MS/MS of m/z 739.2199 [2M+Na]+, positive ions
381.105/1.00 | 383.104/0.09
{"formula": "C19H19FN2O2S", "instrument": "Bruker timsTOF Pro 2", "collision_energy": "40 eV", "ccs": "260.0"}
